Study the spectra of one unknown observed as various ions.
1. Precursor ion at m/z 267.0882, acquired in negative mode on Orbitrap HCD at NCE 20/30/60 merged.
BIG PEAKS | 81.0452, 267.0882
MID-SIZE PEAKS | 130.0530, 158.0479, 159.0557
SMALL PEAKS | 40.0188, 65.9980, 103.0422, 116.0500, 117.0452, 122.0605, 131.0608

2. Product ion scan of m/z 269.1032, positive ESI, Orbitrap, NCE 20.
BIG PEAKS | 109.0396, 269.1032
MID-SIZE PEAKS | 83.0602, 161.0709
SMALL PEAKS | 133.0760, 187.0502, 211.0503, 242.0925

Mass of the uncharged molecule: 268.0955 from 267.0882 as [M-H]-; 268.0959 from 269.1032 as [M+H]+.
Q: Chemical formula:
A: C14H12N4O2
Q: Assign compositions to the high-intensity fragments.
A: from the [M+H]+ precursor, 161.0709 C9H9N2O+, 109.0396 C5H5N2O+, 83.0602 C4H7N2+
Q: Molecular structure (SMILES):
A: Cc1[nH]ncc1C(=O)Nc1cccc(-c2cnco2)c1
